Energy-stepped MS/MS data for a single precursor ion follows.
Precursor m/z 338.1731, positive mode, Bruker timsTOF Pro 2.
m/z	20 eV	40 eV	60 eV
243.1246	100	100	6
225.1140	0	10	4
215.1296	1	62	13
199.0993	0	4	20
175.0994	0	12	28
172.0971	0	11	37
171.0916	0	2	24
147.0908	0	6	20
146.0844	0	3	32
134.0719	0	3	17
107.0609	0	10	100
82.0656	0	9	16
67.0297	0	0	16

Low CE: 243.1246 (C13H15N4O+) most intense. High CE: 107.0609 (C6H7N2+) most intense.
- Name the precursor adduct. [M+H]+
- Major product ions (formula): 243.1246 C13H15N4O+; 225.1140 C13H13N4+; 215.1296 C12H15N4+; 199.0993 C11H11N4+; 175.0994 C9H11N4+; 134.0719 C7H8N3+; 107.0609 C6H7N2+
- Elemental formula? C17H19N7O
- Annotation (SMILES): Cc1cc(C)nc(-n2cc(C(=O)Nc3ccnnc3)c(C(C)C)n2)n1
